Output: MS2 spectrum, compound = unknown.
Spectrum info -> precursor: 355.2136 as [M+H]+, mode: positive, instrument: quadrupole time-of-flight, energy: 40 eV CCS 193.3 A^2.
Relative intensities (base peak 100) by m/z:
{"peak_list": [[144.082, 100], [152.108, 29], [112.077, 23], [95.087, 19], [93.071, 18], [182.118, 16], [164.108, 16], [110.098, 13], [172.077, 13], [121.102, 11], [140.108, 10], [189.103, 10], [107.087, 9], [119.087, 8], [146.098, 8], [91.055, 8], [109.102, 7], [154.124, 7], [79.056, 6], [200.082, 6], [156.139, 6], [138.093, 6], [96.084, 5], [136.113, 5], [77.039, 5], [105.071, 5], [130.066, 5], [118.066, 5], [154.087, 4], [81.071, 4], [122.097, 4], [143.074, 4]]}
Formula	C20H26N4O2
Name	2-(5-methyl-1-phenyl-1H-1,2,3-triazol-4-yl)-1-{1-methyl-8-oxa-2-azaspiro[4.5]decan-2-yl}ethan-1-one
Smiles	Cc1c(CC(=O)N2CCC3(CCOCC3)C2C)nnn1-c1ccccc1
